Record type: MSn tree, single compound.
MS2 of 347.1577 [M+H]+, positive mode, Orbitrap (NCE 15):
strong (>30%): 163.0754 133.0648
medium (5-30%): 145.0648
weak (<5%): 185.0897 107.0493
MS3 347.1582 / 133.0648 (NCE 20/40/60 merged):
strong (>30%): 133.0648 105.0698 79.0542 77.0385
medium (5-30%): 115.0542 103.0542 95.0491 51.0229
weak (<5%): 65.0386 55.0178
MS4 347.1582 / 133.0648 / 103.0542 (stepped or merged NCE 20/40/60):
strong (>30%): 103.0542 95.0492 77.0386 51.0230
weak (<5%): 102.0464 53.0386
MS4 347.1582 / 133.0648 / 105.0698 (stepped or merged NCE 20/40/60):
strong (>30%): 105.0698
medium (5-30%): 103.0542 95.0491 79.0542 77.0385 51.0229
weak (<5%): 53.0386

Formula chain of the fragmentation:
C16H22F3N2O3+, minus C7H13F3N2O2 gives C9H9O+, minus CH2O gives C8H7+
C16H22F3N2O3+, minus C7H13F3N2O2 gives C9H9O+, minus CO gives C8H9+
FORMULA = C16H21F3N2O3
SMILES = FC(F)(F)C(NC(=O)NC1c2ccccc2OCC1CO)C(C)C
